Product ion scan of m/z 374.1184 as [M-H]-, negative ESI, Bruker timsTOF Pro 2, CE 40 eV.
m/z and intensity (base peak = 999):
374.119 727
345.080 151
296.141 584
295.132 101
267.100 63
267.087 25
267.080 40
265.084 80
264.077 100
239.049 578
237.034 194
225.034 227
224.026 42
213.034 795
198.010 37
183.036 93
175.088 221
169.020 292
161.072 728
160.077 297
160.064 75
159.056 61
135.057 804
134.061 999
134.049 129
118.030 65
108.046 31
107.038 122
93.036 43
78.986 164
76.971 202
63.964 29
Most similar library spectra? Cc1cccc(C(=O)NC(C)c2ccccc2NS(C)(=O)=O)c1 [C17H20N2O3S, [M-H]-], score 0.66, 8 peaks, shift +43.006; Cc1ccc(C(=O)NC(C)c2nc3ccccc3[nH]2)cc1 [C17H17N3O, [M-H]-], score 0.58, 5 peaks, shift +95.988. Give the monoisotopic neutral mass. 375.1253. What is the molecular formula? C18H21N3O4S. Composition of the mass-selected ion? C18H20N3O4S-. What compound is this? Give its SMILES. CS(=O)(=O)Nc1cccc(C(=O)N2CCN(c3ccccc3O)CC2)c1.
